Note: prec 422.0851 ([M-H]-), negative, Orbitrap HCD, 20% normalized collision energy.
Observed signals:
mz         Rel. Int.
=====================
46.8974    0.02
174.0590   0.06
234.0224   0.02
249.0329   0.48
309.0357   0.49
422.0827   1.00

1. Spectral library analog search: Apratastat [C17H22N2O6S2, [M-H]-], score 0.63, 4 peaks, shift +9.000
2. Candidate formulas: C18H21N3O5S2 (+0.3 ppm), C14H25F3NO4PS2 (+2.1 ppm), C19H14FN7O2S (+2.4 ppm); 114 CHNOPSFCl formulas within 5 ppm
3. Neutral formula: C18H21N3O5S2
4. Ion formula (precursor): C18H20N3O5S2-
5. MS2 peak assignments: 249.0329 C11H9N2O3S-; 174.0590 C7H12NO2S-
6. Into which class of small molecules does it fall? Organooxygen compounds / Ethers
7. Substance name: Prinomastat
8. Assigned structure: CC1(C)SCCN(S(=O)(=O)c2ccc(Oc3ccncc3)cc2)C1C(=O)NO
